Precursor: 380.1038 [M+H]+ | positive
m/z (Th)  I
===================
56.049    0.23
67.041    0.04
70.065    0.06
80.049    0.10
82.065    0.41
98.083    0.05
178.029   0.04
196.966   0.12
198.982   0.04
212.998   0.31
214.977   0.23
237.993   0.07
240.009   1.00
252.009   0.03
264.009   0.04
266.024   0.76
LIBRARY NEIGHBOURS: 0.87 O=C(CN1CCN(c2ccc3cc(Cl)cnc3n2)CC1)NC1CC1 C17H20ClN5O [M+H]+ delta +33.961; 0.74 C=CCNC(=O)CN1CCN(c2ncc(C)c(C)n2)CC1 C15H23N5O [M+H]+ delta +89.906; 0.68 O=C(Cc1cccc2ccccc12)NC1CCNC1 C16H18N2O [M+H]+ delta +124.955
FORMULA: C17H19Cl2N5O
GROUPS: amide; tertiary amine; benzene ring; piperazine; aryl chloride
SMILES: O=C(CN1CCN(c2cnc3cc(Cl)c(Cl)cc3n2)CC1)NC1CC1
INSTRUMENT: Orbitrap ID-X
COLLISION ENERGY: NCE 60
